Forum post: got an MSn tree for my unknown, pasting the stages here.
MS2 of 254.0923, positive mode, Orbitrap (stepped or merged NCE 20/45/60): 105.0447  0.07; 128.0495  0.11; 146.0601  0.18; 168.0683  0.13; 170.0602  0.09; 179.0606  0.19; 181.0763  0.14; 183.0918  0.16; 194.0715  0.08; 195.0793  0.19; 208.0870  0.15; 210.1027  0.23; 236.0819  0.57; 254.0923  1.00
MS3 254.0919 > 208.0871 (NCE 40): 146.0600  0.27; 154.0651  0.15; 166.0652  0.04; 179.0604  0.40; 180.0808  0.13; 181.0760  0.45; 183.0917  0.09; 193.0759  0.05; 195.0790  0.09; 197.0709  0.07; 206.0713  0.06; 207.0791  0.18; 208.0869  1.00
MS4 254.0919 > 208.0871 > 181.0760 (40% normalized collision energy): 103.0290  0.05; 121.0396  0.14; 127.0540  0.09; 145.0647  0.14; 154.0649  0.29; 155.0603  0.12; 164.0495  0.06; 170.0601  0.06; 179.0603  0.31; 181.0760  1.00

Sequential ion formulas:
C14H12N3O2+ -(CH2O2)-> C13H10N3+ -(CHN)-> C12H9N2+
Q: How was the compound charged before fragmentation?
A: [M+H]+
Q: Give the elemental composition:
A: C14H11N3O2
Q: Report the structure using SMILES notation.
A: Cn1nc(C(=O)O)c2c(-c3ccccc3)ccnc21
